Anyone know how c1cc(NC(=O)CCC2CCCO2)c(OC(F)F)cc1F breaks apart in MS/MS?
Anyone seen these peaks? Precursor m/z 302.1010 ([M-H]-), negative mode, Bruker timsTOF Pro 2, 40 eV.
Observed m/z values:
[
116.013(0.11)
126.036(1.00)
136.021(0.10)
]
